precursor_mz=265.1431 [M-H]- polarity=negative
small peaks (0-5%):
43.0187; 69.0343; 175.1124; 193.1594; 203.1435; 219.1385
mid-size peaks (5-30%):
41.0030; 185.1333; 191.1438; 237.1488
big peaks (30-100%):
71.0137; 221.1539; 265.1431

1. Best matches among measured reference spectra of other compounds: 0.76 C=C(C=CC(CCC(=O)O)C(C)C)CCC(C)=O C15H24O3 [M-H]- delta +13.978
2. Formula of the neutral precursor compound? C15H22O4
3. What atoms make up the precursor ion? C15H21O4-
4. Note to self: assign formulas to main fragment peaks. 237.1488 C14H21O3-, 221.1539 C14H21O2-, 185.1333 C14H17-, 71.0137 C3H3O2-, 41.0030 C2HO-
5. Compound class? Organoheterocyclic compounds / Naphthofurans
6. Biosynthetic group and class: Terpenoids; Sesquiterpenoids; Drimane sesquiterpenoids
7. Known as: 1,9b-dihydroxy-6,6,9a-trimethyl-1,5,5a,7,8,9-hexahydrobenzo[e][2]benzofuran-3-one
8. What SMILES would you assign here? CC12CCCC(C)(C)C1CC=C1C(=O)OC(O)C12O
9. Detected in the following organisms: Warburgia ugandensis
10. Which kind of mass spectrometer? Orbitrap ID-X
11. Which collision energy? stepped or merged NCE 20/30/60
